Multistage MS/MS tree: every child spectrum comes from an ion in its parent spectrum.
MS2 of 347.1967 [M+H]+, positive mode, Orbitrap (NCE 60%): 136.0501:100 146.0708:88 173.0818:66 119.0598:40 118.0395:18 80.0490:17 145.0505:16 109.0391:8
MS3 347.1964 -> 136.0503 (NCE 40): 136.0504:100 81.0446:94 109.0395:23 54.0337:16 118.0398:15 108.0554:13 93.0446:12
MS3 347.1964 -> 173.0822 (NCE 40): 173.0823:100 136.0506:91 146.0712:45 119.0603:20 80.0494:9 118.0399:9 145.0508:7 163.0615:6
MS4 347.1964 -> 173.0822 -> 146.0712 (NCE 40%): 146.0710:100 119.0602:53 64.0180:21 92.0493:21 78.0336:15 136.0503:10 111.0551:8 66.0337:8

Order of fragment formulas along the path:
C20H23N6+ -(C11H14N2)-> C9H9N4+ -(CHN)-> C8H8N3+
Formula: C20H22N6
Smiles: CC(C)(C)c1nc2ccccc2n1C1CN(c2nccn3nccc23)C1
